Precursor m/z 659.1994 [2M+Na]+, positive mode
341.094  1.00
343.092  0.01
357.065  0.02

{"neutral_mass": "318.1038", "formula": "C16H18N2O3S", "instrument": "Bruker timsTOF Pro 2", "collision_energy": "20 eV", "ccs": "231.1"}
